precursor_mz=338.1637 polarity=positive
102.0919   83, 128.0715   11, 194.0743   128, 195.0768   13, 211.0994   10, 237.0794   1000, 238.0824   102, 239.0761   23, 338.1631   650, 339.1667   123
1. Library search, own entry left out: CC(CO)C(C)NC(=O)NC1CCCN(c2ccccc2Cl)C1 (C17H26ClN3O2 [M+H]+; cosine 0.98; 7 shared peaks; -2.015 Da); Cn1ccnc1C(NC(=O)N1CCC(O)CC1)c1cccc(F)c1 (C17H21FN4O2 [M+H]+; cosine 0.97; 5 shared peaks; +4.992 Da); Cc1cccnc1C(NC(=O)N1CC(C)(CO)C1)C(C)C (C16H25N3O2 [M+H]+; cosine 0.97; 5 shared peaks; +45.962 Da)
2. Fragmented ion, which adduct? [M+H]+
3. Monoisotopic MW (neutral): 337.1557
4. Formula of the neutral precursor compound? C17H24ClN3O2
5. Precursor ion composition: C17H25ClN3O2+
6. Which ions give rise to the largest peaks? 237.0794 C12H14ClN2O+; 194.0743 C11H13ClN+; 102.0919 C5H12NO+
7. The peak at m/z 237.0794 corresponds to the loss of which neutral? C5H11NO
8. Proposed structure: O=C(NC1CCCN(c2ccccc2Cl)C1)N1CCCC1CO
9. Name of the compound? (2R)-N-[1-(2-chlorophenyl)piperidin-3-yl]-2-(hydroxymethyl)pyrrolidine-1-carboxamide
10. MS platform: Bruker timsTOF Pro 2
11. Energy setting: 20 eV
12. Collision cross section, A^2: 177.5
